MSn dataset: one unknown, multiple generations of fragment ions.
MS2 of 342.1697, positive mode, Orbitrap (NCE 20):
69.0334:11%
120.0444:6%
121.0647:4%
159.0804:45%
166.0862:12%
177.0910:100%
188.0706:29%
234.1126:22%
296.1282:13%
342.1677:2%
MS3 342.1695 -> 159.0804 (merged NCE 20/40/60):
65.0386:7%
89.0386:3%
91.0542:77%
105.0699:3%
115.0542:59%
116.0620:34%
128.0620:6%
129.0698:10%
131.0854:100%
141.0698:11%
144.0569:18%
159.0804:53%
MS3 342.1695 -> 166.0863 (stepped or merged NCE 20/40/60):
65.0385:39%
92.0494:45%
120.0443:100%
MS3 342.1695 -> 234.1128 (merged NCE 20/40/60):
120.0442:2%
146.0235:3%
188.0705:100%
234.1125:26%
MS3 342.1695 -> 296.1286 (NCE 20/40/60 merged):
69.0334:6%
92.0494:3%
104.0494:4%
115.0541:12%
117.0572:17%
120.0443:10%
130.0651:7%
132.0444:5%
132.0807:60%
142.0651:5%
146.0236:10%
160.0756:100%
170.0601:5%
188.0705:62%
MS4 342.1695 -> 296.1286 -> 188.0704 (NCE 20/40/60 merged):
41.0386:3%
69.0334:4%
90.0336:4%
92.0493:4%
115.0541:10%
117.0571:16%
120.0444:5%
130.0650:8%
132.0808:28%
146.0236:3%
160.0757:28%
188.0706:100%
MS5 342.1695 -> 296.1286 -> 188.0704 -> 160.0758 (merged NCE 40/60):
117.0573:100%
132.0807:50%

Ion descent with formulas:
C20H24NO4+ -(C9H13NO3)-> C11H11O+
C20H24NO4+ -(C11H12O2)-> C9H12NO2+
C20H24NO4+ -(C7H8O)-> C13H16NO3+
C20H24NO4+ -(C2H6O)-> C18H18NO3+ -(C7H8O)-> C11H10NO2+ -(CO)-> C10H10NO+
- Adduct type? [M+H]+
- Which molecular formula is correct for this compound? C20H23NO4
- Write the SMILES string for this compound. CCOC(=O)c1ccccc1NC(=O)CCCOc1ccccc1C
